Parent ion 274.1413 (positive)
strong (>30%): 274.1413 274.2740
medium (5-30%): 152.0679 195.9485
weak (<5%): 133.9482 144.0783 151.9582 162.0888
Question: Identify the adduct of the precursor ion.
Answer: [M+Na]+
Question: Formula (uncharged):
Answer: C14H21NO3
Question: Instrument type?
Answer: Orbitrap ID-X
Question: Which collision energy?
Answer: NCE 20%
